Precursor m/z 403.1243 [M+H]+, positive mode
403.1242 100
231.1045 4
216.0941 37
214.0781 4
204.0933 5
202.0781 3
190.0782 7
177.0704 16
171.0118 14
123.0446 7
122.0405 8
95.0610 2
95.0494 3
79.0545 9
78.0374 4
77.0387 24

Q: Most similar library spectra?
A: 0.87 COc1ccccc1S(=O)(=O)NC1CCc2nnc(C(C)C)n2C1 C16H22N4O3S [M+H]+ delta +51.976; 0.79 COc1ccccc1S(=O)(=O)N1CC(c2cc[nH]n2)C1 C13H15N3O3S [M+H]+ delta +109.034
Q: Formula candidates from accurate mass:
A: C19H19FN4O3S (+2.1 ppm), C12H20ClN10O2P (-6.6 ppm), C14H17F3N8OS (-6.9 ppm), C14H23ClF3N4O2P (-7.2 ppm); 180 CHNOPSFCl formulas within 10 ppm
Q: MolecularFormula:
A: C19H19FN4O3S
Q: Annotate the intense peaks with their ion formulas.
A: 216.0941 C12H11FN3+, 214.0781 C12H9FN3+, 204.0933 C11H11FN3+, 190.0782 C10H9FN3+, 171.0118 C7H7O3S+, 79.0545 C6H7+, 78.0374 C2H8NS+, 77.0387 C6H5+
Q: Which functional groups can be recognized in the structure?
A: methoxy; sulfonamide; benzene ring; aryl fluoride
Q: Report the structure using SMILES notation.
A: COc1ccccc1S(=O)(=O)NC1CCc2nnc(-c3ccc(F)cc3)n2C1
Q: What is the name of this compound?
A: N-[3-(4-fluorophenyl)-5H,6H,7H,8H-[1,2,4]triazolo[4,3-a]pyridin-6-yl]-2-methoxybenzene-1-sulfonamide
Q: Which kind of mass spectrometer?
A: Bruker timsTOF Pro 2
Q: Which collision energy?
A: 20/40/60 eV combined
Q: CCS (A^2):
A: 190.3
